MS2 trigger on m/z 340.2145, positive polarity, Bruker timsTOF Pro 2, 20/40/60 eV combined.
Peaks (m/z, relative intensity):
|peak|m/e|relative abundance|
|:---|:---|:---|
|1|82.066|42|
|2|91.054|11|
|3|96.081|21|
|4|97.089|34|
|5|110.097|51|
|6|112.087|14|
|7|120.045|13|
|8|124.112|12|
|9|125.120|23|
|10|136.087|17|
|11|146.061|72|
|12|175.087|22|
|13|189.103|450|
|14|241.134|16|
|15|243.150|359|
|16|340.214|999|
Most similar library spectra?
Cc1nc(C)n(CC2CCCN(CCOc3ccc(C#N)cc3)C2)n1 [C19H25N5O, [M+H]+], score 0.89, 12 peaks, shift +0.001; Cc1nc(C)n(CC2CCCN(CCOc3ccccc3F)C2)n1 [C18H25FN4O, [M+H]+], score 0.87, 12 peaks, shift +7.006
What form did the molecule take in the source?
[M+H]+
Which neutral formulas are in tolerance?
C19H25N5O (+3.9 ppm), C15H31ClFN3O2 (-4.9 ppm), C14H25F4N5 (+7.7 ppm), C13H30FN5O2S (-9.4 ppm); 20 CHNOPSFCl formulas within 10 ppm
What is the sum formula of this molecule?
C19H25N5O
What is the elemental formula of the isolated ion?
C19H26N5O+
Peak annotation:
243.150 C15H19N2O+, 189.103 C11H13N2O+, 146.061 C9H8NO+, 110.097 C7H12N+, 97.089 C6H11N+, 82.066 C5H8N+
What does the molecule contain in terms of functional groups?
tertiary amine, nitrile, benzene ring, piperidine
Can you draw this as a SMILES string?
Cc1nc(C)n(CC2CCCN(CCOc3ccccc3C#N)C2)n1
